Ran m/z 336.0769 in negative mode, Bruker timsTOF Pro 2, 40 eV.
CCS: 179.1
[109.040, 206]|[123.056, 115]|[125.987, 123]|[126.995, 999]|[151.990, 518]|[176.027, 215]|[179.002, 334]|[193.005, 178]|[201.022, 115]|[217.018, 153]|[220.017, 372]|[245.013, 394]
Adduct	[M-H]-
Candidate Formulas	C15H16ClN3O4 (+3.7 ppm), C9H17F2NO10 (+6.3 ppm), C12H16FNO9 (+9.7 ppm); 85 CHNOPSFCl formulas within 10 ppm
Formula	C15H16ClN3O4
Fragments	245.013 C12H6ClN2O2-; 220.017 C11H7ClNO2-; 176.027 C10H7ClN-; 151.990 C7H3ClNO-; 126.995 C6H4ClO-
Smiles	COC1CC(c2nc(C)no2)N(C(=O)c2ccc(Cl)cc2O)C1
